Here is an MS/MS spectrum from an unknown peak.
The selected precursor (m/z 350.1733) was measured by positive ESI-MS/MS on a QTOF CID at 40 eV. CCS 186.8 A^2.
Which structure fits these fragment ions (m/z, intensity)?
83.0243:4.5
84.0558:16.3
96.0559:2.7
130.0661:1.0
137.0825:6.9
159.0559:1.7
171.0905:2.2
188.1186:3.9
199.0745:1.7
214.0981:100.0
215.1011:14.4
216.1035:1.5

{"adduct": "[M+H]+", "formula": "C18H19N7O", "smiles": "Cc1ccccc1-c1cc(NC(=O)Nc2ccn(CCC#N)n2)n(C)n1"}
